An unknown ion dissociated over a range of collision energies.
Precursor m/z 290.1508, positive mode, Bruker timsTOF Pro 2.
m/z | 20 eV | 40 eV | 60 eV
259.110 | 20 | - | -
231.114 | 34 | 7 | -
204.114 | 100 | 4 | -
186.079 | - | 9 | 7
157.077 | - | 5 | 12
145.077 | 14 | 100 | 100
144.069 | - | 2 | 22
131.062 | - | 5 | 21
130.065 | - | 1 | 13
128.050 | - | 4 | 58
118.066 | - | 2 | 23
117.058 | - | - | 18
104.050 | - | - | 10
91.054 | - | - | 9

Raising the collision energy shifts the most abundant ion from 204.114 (C11H14N3O+) to 145.077 (C9H9N2+).
adduct	[M+H]+
formula	C15H19N3O3
smiles	CNC(=O)Cn1ccc2ccc(NC(=O)CCOC)cc21
